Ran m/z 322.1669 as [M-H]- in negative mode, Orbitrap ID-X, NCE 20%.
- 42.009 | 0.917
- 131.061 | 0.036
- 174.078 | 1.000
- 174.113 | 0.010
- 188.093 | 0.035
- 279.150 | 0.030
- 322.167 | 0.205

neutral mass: 323.1746
formula: C18H21N5O
fragments: 188.093 C9H10N5-, 174.078 C8H8N5-
groups: alcohol; benzene ring
smiles: Cc1ccc(-n2nnnc2NCC(O)c2cc(C)cc(C)c2)cc1
